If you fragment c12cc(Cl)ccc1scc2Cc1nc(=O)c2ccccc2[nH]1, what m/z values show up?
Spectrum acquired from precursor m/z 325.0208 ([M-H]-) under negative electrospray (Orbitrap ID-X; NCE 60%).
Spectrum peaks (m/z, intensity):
41.9980 8 CNO-
116.0372 6
145.0399 6
205.9828 100
234.0384 3
256.0641 3
261.0496 5 C16H9N2S-
287.0292 4
288.0351 5
289.0430 6 C17H9N2OS-
292.0407 13
325.0207 15 C17H10ClN2OS-
